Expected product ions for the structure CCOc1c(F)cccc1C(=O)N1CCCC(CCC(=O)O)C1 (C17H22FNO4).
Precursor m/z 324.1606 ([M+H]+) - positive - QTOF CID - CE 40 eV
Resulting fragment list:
139.020|100 <C7H4FO2+>
139.056|31 <C8H8FO+>
167.052|12 <C9H8FO2+>
149.041|7 <C9H6FO+>
140.108|6 <C8H14NO+>
96.081|5 <C6H10N+>
91.055|4 <C7H7+>
83.030|4 <C5H4F+>
111.025|3 <C6H4FO+>
109.046|3 <C7H6F+>
111.061|2 <C7H8F+>
Ion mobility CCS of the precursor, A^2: 169.5
